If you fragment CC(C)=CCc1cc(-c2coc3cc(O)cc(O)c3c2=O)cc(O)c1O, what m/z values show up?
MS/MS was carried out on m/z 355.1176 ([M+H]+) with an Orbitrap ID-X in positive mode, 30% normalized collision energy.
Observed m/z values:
287.055:100 C15H11O6+,69.070:70 C5H9+,
299.055:66 C16H11O6+,355.117:9 C20H19O6+,
271.060:5 C15H11O5+
